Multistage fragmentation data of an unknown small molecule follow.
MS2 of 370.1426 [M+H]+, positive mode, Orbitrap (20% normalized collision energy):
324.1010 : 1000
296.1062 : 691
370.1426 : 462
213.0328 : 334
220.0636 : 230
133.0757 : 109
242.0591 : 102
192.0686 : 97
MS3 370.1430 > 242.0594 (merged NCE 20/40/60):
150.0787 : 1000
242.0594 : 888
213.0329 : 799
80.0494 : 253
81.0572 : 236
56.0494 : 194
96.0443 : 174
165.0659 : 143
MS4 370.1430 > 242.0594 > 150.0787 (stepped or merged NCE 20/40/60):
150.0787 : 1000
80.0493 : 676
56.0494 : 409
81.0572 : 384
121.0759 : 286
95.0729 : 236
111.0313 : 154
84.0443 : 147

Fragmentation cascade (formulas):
C16H24N3O5S+ -(C7H12O2)-> C9H12N3O3S+ -(CH2NO2S)-> C8H10N2O+
formula	C16H23N3O5S
smiles	CCOC(=O)C1CCN(S(=O)(=O)c2cc3n(c2)CCCNC3=O)CC1
name	ETHYL 1-({1-OXO-1H,2H,3H,4H,5H-PYRROLO[1,2-A][1,4]DIAZEPIN-8-YL}SULFONYL)PIPERIDINE-4-CARBOXYLATE
